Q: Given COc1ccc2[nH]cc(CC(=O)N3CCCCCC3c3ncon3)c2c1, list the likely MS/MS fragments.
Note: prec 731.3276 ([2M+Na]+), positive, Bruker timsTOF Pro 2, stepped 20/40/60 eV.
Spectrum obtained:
98.097  15 "C6H12N+"
377.159  100 "C19H22N4NaO3+"
